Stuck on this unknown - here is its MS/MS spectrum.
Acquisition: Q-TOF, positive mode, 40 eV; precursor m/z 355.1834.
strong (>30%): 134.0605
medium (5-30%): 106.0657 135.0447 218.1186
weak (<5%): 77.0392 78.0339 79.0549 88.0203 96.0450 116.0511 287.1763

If [M+H]+ is correct, the neutral compound is 355.1834 - 1.0073 = 354.1761 Da.
Even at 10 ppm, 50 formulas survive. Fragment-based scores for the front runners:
C18H24F2N2O3 +1.8 ppm, 100%
C14H23FN8S +3.1 ppm, 100%
C18H27FN2O2S -4.5 ppm, 100%
C21H23FN2O2 +5.0 ppm, 100%
C16H24ClFN6 +7.4 ppm, 99%
C18H24F2N2O3 or C14H23FN8S? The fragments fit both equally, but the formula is C18H24F2N2O3 (+1.8 ppm, RDBE 7).
Can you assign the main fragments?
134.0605 C8H8NO+, loss of C10H17F2NO2
116.0511 C5H7FNO+, loss of C13H18FNO2
Taken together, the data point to Cc1cc(C(=O)N2CCC(OC(F)F)C2)ccc1NC(=O)CC(C)C (C18H24F2N2O3).
Note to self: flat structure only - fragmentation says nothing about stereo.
